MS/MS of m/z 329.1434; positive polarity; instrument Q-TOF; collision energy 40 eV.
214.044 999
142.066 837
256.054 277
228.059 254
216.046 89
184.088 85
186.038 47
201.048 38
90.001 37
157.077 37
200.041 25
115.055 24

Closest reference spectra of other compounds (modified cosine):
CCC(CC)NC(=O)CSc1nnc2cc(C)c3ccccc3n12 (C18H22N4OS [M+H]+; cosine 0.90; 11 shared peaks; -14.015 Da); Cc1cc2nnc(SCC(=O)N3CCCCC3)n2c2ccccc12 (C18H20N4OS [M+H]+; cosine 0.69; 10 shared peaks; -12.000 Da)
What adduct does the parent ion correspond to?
[M+H]+
Candidate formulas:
C17H20N4OS (+1.0 ppm), C10H17FN10S (+5.7 ppm), C9H16F4N8O (-6.7 ppm), C17H25FOS2 (+9.3 ppm); 48 CHNOPSFCl formulas within 10 ppm
Composition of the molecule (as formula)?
C17H20N4OS
Formula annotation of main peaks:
256.054 C13H10N3OS+, 228.059 C12H10N3S+, 214.044 C11H8N3S+, 184.088 C11H10N3+, 90.001 C2H4NOS+
Suggested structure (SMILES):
CCC(C)NC(=O)CSc1nnc2cc(C)c3ccccc3n12
